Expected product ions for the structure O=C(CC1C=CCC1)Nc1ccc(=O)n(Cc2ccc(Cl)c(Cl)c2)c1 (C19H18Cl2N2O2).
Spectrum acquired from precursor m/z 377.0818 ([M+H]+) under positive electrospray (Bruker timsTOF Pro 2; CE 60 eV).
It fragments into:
(158.977 1000)
(123.000 253)
(89.039 77)
(99.000 44)
(132.961 38)
